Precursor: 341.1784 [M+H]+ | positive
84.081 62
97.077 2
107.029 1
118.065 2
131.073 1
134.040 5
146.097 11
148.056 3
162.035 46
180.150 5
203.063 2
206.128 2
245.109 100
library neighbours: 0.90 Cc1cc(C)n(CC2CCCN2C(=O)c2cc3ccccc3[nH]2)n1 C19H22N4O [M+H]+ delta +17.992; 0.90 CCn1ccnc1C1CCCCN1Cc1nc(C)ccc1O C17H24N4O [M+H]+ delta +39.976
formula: C19H21FN4O
rdbe: 11
smiles: Cc1cc(C)n(CC2CCCN2C(=O)c2cc3cc(F)ccc3[nH]2)n1
instrument: Bruker timsTOF Pro 2
collision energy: 40 eV
ccs: 184.2
